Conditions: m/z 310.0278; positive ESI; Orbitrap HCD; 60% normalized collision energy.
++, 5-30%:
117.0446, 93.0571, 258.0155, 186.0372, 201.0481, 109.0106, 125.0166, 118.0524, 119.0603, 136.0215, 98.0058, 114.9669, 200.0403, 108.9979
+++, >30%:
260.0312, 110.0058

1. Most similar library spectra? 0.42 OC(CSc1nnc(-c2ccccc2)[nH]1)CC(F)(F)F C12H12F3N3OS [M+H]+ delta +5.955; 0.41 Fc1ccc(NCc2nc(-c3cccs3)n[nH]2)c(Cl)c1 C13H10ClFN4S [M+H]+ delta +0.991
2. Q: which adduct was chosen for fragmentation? [M+H]+
3. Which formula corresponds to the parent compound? C13H9F2N3S2
4. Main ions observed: 260.0312 C12H10N3S2+; 258.0155 C12H8N3S2+
5. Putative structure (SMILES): FC(F)Sc1nnc(-c2cccs2)n1-c1ccccc1
